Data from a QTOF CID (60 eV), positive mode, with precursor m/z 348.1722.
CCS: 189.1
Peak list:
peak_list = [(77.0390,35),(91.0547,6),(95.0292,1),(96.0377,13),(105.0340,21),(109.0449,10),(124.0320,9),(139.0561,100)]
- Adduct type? [M+H]+
- Write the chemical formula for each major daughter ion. 139.0561 C8H8FO+; 109.0449 C7H6F+; 105.0340 C7H5O+; 96.0377 C6H5F+; 91.0547 C7H7+; 77.0390 C6H5+
- From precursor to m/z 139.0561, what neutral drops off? C10H15N3O2
- What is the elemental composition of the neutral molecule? C18H22FN3O3
- Elucidated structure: COc1ccc(CN2CCN(C(=O)c3c(C)noc3C)CC2)cc1F
